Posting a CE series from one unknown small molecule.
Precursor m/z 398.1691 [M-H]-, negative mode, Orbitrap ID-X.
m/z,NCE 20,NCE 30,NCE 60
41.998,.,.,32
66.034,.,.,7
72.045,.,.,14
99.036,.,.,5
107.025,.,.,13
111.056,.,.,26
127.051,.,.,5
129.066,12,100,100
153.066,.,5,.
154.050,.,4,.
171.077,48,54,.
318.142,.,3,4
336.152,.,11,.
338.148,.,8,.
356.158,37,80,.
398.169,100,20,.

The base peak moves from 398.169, C19H23F3N3O3-, at the lowest energy to 129.066, C5H9N2O2-, at the highest.
Which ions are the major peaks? 356.158 C17H21F3N3O2-; 336.152 C17H20F2N3O2-; 171.077 C7H11N2O3-; 129.066 C5H9N2O2-; 111.056 C5H7N2O-; 107.025 C5H3N2O-; 72.045 C3H6NO-; 41.998 CNO-
Give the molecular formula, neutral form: C19H24F3N3O3
Proposed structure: CC(=O)N1CC(O)CC1C(=O)NC1CN(CC(F)(F)F)CC1c1ccccc1
